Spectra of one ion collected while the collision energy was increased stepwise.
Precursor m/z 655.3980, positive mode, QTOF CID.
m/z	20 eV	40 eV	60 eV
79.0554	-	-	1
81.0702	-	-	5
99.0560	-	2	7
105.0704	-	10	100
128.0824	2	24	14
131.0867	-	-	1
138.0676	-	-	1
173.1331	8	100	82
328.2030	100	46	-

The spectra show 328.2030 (C19H26N3O2+) as the strongest signal at low energy, with 105.0704 (C8H9+) taking its place at high energy.
{"adduct": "[2M+H]+", "fragments": "328.2030 C19H26N3O2+; 173.1331 C13H17+; 128.0824 C5H10N3O+; 105.0704 C8H9+", "formula": "C19H25N3O2", "smiles": "CCc1nnc(CNC(=O)C2(c3ccccc3C)CCCCC2)o1", "name": "N-[(5-ethyl-1,3,4-oxadiazol-2-yl)methyl]-1-(2-methylphenyl)cyclohexane-1-carboxamide"}
